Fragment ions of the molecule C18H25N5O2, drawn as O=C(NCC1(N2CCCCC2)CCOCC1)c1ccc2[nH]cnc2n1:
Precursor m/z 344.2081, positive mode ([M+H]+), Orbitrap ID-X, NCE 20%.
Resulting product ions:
**>30%** 259.119 [C13H15N4O2+] / 344.208 [C18H26N5O2+]
**5-30%** 86.096 [C5H12N+] / 97.064 [C6H9O+] / 163.061 [C7H7N4O+] / 262.130 [C12H16N5O2+]
**<5%** 199.180 [C11H23N2O+] / 229.108 [C12H13N4O+] / 229.134 / 257.129
